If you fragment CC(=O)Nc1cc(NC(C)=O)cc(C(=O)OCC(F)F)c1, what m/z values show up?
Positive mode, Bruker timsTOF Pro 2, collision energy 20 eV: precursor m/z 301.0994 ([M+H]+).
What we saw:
{"peaks": [[219.0772,1.00],[301.1000,0.26,"C13H15F2N2O4+"],[177.0665,0.13],[259.0896,0.10,"C11H13F2N2O3+"],[283.0887,0.09,"C13H13F2N2O3+"],[191.0823,0.04],[217.0791,0.02,"C9H11F2N2O2+"]]}
